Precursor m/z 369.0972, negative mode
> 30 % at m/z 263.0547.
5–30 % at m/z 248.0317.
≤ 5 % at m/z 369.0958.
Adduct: [M-H]-
Neutral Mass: 370.1053
Candidate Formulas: C14H25ClFN2O2PS (-0.6 ppm), C20H18O7 (-2.1 ppm), C19H21F3S2 (+2.2 ppm), C10H19ClF4N4O4 (+3.7 ppm), C18H17F3O5 (+4.5 ppm); 68 CHNOPSFCl formulas within 5 ppm
Formula: C20H18O7
Precursor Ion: C20H17O7-
Fragments: 263.0547 C13H11O6-; 248.0317 C12H8O6-
Class: Lipids and lipid-like molecules > Fatty Acyls > Fatty acid esters
Smiles: COC(=O)C1(Cc2ccc(O)cc2)OC(=O)C(OC)=C1c1ccc(O)cc1
Name: 2-O-methylbutyrolactone II
Main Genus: Aspergillus
Instrument: Orbitrap ID-X
Collision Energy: NCE 15
